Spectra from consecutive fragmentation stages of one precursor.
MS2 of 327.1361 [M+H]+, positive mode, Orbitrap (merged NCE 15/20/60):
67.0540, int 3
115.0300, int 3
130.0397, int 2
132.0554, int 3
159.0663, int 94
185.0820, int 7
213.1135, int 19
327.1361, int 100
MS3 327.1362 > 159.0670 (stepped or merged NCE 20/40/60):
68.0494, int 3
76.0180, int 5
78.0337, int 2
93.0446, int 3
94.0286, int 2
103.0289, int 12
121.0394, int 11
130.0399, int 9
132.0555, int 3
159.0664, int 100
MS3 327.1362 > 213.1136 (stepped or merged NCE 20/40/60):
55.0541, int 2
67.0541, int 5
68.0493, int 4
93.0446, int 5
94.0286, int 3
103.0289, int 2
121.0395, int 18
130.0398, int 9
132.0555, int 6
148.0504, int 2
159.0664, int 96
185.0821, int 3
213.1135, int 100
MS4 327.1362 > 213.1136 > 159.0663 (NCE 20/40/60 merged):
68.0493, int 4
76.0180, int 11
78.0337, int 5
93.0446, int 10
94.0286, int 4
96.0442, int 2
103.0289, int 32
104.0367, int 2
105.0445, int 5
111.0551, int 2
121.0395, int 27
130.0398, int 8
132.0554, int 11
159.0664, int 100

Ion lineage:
C16H16FN6O+ -(C8H9FN2O)-> C8H7N4+
C16H16FN6O+ -(C4H3FN2O)-> C12H13N4+ -(C4H6)-> C8H7N4+
{"formula": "C16H15FN6O", "smiles": "Fc1cnc(OC2CCN(c3ncnc4ncccc34)CC2)nc1", "name": "5-fluoro-2-[(1-{pyrido[2,3-d]pyrimidin-4-yl}piperidin-4-yl)oxy]pyrimidine"}
